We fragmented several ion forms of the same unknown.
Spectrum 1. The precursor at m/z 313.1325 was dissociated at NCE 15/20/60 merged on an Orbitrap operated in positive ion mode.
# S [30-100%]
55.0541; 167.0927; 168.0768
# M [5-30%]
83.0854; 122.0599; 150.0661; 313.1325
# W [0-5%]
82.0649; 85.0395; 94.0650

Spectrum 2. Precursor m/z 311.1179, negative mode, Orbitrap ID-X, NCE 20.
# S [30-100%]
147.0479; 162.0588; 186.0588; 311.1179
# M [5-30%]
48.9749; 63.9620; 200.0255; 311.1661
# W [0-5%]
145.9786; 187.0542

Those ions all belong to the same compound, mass 312.1252 from 313.1325 as [M+H]+, 312.1252 from 311.1179 as [M-H]-.
Give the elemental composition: C13H20N4O3S. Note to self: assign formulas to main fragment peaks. from the [M-H]- precursor, 162.0588 C6H12NO2S-; 147.0479 C6H11O2S-; 63.9620 O2S-; 48.9749 HOS-. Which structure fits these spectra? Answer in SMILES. O=C(NS(=O)(=O)C1CCCCC1)c1cn(CC2CC2)nn1.
